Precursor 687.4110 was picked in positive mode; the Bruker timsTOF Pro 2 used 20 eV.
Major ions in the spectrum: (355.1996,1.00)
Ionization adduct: [2M+Na]+
Monoisotopic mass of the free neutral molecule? 332.2100
Formula: C19H28N2O3
Major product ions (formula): 355.1996 C19H28N2NaO3+
In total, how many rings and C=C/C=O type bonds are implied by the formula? 7
